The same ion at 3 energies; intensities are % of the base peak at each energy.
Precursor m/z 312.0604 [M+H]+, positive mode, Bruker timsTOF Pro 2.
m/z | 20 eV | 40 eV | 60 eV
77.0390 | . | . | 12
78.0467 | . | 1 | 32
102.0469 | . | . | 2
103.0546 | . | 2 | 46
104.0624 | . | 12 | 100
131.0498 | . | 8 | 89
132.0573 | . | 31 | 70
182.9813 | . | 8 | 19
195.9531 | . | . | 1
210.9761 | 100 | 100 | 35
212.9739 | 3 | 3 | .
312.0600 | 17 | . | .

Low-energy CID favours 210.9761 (C9H8BrO+), whereas high-energy CID favours 104.0624 (C8H8+).
Formula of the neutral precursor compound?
C14H18BrNO2
Any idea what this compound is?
2-{[(5-bromo-2,3-dihydro-1-benzofuran-7-yl)methyl]amino}cyclopentan-1-ol
Enter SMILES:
OC1CCCC1NCc1cc(Br)cc2c1OCC2
